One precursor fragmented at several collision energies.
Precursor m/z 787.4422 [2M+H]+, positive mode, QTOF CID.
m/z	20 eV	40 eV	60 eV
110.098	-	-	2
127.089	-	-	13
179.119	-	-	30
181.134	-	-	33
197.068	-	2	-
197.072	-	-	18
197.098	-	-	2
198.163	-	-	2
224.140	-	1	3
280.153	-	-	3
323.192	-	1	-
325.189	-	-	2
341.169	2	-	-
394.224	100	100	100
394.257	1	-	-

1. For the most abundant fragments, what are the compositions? 394.224 C22H28N5O2+; 197.072 C12H9N2O+; 181.134 C10H17N2O+; 179.119 C10H15N2O+
2. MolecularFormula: C22H27N5O2
3. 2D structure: Cc1nc(-c2ccccc2)ncc1C(=O)NC1CCN(C2CCN(C)C2=O)CC1
